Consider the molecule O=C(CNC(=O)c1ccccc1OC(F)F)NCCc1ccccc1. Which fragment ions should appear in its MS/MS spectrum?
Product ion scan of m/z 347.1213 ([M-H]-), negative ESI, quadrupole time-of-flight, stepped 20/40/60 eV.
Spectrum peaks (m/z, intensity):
297.125 100 C17H17N2O3-
240.103 10
193.062 4 C9H9N2O3-
177.103 3 C10H13N2O-
175.051 4 C9H7N2O2-
150.056 6 C8H8NO2-
136.040 4 C7H6NO2-
118.030 3
102.034 2 C7H4N-
93.035 12 C6H5O-
91.055 2 C7H7-
74.025 3
Collision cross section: 179.2
